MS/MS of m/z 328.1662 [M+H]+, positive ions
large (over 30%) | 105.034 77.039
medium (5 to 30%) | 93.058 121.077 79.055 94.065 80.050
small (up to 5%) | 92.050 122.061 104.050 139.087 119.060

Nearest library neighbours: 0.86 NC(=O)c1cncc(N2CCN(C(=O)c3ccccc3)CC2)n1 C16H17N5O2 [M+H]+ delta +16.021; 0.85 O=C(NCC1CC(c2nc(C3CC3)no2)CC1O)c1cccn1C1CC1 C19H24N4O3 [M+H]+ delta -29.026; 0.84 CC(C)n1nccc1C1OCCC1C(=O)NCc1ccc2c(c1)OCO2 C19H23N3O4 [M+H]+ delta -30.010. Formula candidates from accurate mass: C18H21N3O3 (+1.9 ppm), C17H26ClNO3 (-3.7 ppm), C15H25ClF3NO (+3.8 ppm); 36 CHNOPSFCl formulas within 10 ppm. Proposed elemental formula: C18H21N3O3. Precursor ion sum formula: C18H22N3O3+. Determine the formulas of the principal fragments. 121.077 C7H9N2+; 105.034 C7H5O+; 94.065 C6H8N+; 93.058 C6H7N+; 92.050 C6H6N+; 80.050 C5H6N+; 79.055 C6H7+; 77.039 C6H5+. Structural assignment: c1ccc(CNC(=O)C(CC)NC(=O)c2ccccc2)nc1CO. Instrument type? Bruker timsTOF Pro 2. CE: 60 eV. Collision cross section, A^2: 176.3.
